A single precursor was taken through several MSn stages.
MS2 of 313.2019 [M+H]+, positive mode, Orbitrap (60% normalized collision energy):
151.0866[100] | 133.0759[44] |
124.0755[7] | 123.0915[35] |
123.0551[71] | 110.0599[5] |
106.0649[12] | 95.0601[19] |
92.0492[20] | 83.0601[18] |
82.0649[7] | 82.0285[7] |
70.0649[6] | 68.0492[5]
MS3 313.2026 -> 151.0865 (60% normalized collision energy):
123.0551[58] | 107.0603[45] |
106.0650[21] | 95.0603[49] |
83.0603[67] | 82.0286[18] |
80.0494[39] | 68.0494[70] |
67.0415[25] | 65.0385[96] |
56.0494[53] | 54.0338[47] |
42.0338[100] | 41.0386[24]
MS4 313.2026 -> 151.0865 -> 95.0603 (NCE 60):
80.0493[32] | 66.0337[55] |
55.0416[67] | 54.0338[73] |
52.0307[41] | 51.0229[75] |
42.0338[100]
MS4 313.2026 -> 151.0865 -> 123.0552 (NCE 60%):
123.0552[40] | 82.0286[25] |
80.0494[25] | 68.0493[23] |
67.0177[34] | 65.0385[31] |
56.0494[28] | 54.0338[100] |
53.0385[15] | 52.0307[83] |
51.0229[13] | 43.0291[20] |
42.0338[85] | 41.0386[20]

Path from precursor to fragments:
C18H25N4O+ -(C10H14N2)-> C8H11N2O+ -(C3H4O)-> C5H7N2+
C18H25N4O+ -(C10H14N2)-> C8H11N2O+ -(C2H4)-> C6H7N2O+
formula: C18H24N4O
smiles: CC(C)c1nn(C)cc1C(=O)N1CC(N)C(c2ccccc2)C1
